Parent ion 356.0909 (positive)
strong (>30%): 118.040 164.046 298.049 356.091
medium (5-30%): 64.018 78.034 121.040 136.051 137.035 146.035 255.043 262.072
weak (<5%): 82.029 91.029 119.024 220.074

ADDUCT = [M+H]+
NEUTRAL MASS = 355.0836
FORMULA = C17H14ClN5O2
FRAGMENTS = 298.049 C14H9ClN5O+, 262.072 C14H8N5O+
GROUPS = alcohol, benzene ring, pyridine, pyrimidine, aryl chloride
SMILES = O=c1c2cnc3nc(-c4ccc(Cl)cc4)nn3c2ccn1CCCO
INSTRUMENT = Orbitrap ID-X, MSn scans merged into one pseudo-MS2
COLLISION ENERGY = merged NCE 20/40/60
